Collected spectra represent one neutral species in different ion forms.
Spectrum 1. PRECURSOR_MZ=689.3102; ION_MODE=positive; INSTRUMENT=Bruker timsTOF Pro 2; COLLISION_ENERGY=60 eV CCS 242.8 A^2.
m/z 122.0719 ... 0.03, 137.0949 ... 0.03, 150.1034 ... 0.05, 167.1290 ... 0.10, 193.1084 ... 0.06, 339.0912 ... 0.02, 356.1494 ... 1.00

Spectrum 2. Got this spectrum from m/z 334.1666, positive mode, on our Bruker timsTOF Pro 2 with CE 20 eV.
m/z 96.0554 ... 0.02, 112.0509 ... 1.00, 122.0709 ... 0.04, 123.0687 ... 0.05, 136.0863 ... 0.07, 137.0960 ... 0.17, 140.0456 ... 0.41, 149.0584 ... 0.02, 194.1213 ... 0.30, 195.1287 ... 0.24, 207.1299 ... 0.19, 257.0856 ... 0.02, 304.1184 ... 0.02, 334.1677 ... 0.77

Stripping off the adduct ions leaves 333.1605 from 689.3102 as [2M+Na]+; 333.1593 from 334.1666 as [M+H]+.
Question: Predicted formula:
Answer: C16H20FN5O2
Question: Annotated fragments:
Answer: from the [2M+Na]+ precursor, 356.1494 C16H20FN5NaO2+
Question: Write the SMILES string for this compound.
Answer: CCCN1CCN(C(=O)Cn2ncn(C)c2=O)c2cc(F)ccc21
